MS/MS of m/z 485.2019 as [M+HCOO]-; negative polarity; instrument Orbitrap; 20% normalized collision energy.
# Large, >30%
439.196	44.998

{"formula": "C21H27F3N4O3", "groups": "amide, methoxy, tertiary amine, benzene ring, piperidine, pyrazole, trifluoromethyl", "smiles": "COc1ccc(OC)c(-c2cc(C(=O)NCC3CCN(CC(F)(F)F)CC3)n(C)n2)c1"}
